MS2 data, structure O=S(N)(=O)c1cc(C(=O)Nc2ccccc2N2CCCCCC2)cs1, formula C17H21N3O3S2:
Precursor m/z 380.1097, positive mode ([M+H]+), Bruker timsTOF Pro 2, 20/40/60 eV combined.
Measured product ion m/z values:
98.007 , 35 C4H4NS+
119.061 , 25 C7H7N2+
145.077 , 20 C9H9N2+
157.077 , 31 C10H9N2+
158.084 , 45 C10H10N2+
185.108 , 23 C12H13N2+
186.115 , 20 C12H14N2+
187.123 , 29 C12H15N2+
189.139 , 98 C12H17N2+
189.964 , 739 C5H4NO3S2+
362.101 , 44 C17H20N3O2S2+
380.112 , 999 C17H22N3O3S2+
